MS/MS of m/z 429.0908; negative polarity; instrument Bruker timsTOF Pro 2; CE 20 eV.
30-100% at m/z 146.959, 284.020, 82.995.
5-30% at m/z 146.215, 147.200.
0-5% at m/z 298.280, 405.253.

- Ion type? [M+HCOO]-
- Molecular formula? C15H20N4O4S2
- Predicted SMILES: CC(=O)NC(C)(C)c1noc(C2CCCN2S(=O)(=O)c2cccs2)n1
